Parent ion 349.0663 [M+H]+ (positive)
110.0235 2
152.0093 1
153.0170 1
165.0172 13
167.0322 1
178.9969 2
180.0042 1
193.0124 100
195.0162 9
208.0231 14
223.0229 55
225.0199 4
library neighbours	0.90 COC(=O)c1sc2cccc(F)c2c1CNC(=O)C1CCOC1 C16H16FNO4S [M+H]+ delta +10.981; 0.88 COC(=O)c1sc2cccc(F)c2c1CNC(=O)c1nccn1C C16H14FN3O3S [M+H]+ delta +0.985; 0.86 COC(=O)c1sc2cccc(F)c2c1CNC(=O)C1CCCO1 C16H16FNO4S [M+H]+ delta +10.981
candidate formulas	C16H13FN2O4S (+2.9 ppm), C10H14Cl2N8O2 (-7.6 ppm), C11H18ClFO9 (-9.5 ppm); 131 CHNOPSFCl formulas within 10 ppm
formula	C16H13FN2O4S
fragments	223.0229 C11H8FO2S+, 208.0231 C10H7FNOS+, 193.0124 C10H6FOS+, 165.0172 C9H6FS+
smiles	COC(=O)c1sc2cccc(F)c2c1CNC(=O)Cc1ccon1
instrument	Bruker timsTOF Pro 2
collision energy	40 eV
ccs	170.6
